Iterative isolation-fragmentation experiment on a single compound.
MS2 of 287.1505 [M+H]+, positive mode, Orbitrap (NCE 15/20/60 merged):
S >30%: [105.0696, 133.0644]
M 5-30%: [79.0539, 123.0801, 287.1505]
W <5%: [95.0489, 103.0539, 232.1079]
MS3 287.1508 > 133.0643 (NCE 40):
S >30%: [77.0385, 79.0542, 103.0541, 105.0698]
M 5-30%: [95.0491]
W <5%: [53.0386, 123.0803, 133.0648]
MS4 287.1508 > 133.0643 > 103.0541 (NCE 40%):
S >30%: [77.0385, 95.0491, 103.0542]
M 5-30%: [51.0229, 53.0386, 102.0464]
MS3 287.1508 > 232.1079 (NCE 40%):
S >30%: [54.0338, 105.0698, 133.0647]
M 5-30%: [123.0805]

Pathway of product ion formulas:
C15H19N4O2+ -(C6H10N4O)-> C9H9O+ -(CH2O)-> C8H7+
C15H19N4O2+ -(C3H5N)-> C12H14N3O2+
1. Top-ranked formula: C15H18N4O2
2. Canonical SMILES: Cc1ccc(C)c(C(=O)N2CC(n3cc(CO)nn3)C2)c1
